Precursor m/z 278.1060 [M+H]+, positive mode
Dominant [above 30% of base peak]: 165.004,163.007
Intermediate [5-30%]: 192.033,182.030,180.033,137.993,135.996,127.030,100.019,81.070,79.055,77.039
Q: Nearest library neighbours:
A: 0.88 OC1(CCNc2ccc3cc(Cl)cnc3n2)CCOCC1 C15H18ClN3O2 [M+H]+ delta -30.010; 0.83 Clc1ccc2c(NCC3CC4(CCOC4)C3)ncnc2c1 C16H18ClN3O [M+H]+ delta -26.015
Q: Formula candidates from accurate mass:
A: C9H13F2N5O3 (+0.3 ppm), C7H15F4N5S (+1.1 ppm), C14H16ClN3O (+1.9 ppm), C13H16N3O2P (+2.6 ppm); 26 CHNOPSFCl formulas within 10 ppm
Q: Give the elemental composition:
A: C14H16ClN3O
Q: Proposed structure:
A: OC1CCCC1CNc1ccc2cc(Cl)cnc2n1
Q: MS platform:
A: Bruker timsTOF Pro 2
Q: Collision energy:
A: 60 eV
Q: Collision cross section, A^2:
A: 163.1
